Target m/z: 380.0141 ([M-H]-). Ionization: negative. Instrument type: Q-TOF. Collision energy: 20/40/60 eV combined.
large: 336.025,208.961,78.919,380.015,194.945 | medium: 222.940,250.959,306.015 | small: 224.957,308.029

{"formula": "C16H16BrNO5", "smiles": "O=C(O)CN(C(=O)c1cc2cc(Br)ccc2o1)C1CCOCC1", "name": "2-[1-(5-bromo-1-benzofuran-2-yl)-N-(oxan-4-yl)formamido]acetic acid"}
